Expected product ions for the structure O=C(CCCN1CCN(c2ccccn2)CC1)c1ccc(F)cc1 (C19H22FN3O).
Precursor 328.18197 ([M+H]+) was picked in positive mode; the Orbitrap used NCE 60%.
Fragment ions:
96.04419,4.5 "C5H6NO+"
113.03962,2.2
121.07592,42.1 "C7H9N2+"
123.02398,100.0 "C7H4FO+"
147.09174,6.2 "C9H11N2+"
165.07123,18.7 "C10H10FO+"
